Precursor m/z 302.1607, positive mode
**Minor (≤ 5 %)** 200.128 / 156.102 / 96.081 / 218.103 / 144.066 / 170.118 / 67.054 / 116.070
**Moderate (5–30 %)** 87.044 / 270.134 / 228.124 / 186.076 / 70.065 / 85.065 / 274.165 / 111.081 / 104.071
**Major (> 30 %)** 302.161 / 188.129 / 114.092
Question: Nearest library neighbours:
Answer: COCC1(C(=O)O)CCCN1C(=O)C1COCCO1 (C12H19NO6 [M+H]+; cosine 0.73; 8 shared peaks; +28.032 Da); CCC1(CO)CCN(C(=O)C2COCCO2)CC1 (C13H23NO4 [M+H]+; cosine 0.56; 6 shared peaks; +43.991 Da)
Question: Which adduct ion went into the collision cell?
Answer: [M+H]+
Question: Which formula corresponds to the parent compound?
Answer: C14H23NO6
Question: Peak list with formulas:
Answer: 188.129 C9H18NO3+; 114.092 C6H12NO+; 87.044 C4H7O2+
Question: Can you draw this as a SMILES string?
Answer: COC(=O)CCN(CC1CCCO1)C(=O)C1COCCO1
Question: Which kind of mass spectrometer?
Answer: Bruker timsTOF Pro 2
Question: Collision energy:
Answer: stepped 20/40/60 eV
Question: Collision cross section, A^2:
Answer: 165.9
